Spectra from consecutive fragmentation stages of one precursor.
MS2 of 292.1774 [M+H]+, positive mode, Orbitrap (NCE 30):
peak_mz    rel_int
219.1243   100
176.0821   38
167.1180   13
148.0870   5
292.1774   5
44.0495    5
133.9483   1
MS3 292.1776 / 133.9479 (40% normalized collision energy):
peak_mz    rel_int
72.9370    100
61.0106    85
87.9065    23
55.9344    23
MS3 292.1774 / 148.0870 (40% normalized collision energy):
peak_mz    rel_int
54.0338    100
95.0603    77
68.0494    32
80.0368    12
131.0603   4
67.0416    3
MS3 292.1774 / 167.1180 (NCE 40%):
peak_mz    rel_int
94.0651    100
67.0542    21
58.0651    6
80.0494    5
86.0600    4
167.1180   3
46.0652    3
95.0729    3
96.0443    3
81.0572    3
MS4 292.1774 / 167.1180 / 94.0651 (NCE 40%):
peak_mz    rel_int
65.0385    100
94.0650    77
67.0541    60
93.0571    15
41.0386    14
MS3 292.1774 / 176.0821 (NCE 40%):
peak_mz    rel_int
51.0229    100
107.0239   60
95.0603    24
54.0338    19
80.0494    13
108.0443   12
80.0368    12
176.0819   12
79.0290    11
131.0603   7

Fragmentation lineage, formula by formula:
C14H22N5O2+, minus C6H12N2O2 gives C8H10N3+
C14H22N5O2+, minus C5H7N3O gives C9H15N2O+, minus C3H7NO gives C6H8N+
C14H22N5O2+, minus C5H12N2O gives C9H10N3O+
Assigned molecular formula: C14H21N5O2
Proposed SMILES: C(=O)(NC1CCN(CC(=O)N(C)C)CC1)c1ccnnc1
